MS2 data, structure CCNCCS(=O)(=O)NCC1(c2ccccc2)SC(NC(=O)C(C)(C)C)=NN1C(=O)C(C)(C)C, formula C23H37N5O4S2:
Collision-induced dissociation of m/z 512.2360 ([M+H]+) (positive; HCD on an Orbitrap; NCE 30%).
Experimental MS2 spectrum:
| m/z | rel. int. | ion |
|---|---|---|
| 57.070 | 68 | C4H9+ |
| 133.076 | 23 |  |
| 138.058 | 10 | C4H12NO2S+ |
| 156.138 | 7 |  |
| 161.073 | 20 |  |
| 187.123 | 8 | C12H15N2+ |
| 190.044 | 6 |  |
| 192.059 | 5 |  |
| 220.101 | 100 |  |
| 245.133 | 9 |  |
| 258.148 | 13 |  |
| 259.156 | 8 |  |
| 268.112 | 8 |  |
| 274.102 | 9 | C14H16N3OS+ |
| 291.128 | 6 | C14H19N4OS+ |
| 376.194 | 7 |  |
